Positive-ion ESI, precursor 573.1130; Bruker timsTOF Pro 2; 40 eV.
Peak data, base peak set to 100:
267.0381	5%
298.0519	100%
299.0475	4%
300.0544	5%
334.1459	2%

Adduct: [2M+Na]+
Formula: C14H13NO3S
